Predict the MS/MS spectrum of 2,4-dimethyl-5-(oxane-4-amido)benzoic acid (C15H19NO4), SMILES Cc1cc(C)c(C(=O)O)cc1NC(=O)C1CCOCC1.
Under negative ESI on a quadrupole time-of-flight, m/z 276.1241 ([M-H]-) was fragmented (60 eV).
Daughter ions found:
(128.071,100)|(98.062,96)|(120.079,21)|(232.136,8)|(172.078,7)|(110.061,6)|(146.061,5)|(108.046,4)
